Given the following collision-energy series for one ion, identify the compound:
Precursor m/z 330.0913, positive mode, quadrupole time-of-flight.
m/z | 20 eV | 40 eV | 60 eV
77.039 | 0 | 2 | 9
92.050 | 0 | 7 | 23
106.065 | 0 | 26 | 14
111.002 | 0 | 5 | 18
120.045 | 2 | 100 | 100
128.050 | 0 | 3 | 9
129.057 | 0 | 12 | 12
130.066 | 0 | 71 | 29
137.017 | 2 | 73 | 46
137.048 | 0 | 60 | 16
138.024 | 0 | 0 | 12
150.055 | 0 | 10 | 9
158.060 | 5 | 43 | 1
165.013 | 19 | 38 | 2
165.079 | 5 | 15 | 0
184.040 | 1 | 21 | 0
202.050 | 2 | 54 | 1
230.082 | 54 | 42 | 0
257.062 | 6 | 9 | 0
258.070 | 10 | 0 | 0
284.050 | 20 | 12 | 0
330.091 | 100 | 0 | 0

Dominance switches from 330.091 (C16H16N3O3S+) to 120.045 (C7H6NO+) across the collision energy range.
- Adduct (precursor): [M+H]+
- Determine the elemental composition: C16H15N3O3S
- Suggested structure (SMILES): CCOC(=O)c1ccc(NCc2cc(=O)n3ccsc3n2)cc1
